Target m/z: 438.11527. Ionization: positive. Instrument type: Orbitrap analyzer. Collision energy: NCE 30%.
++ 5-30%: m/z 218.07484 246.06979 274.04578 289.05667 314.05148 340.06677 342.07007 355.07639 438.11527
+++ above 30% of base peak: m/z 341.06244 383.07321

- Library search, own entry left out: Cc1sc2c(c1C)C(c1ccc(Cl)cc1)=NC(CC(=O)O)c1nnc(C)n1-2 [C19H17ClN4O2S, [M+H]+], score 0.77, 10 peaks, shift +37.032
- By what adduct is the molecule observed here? [M+H]+
- Proposed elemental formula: C22H20ClN5OS
- What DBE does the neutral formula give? 15
- Detected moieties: amide, benzene ring, thiophene, aryl chloride, alkyne
- Deduced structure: C#CCNC(=O)CC1N=C(c2ccc(Cl)cc2)c2c(sc(C)c2C)-n2c(C)nnc21
- Chemical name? (+)-JQ1 PA
